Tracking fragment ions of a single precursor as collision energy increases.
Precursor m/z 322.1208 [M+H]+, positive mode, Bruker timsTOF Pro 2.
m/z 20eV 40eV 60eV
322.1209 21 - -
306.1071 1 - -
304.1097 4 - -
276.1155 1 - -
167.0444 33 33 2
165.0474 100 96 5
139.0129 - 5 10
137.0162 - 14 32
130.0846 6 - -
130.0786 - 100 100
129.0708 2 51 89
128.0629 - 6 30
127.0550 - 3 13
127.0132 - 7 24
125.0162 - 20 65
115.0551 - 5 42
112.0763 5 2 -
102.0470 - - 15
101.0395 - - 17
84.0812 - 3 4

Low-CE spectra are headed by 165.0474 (C10H10Cl+); high-CE spectra are headed by 130.0786 (C10H10+).
FRAGMENTS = 165.0474 C10H10Cl+, 137.0162 C8H6Cl+, 130.0786 C10H10+, 129.0708 C10H9+, 128.0629 C10H8+, 127.0550 C10H7+, 125.0162 C7H6Cl+, 115.0551 C9H7+
FORMULA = C17H20ClNO3
SMILES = O=C(O)C1CCCN(C(=O)C2(c3ccccc3Cl)CCC2)C1
NAME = 1-[1-(2-chlorophenyl)cyclobutanecarbonyl]piperidine-3-carboxylic acid
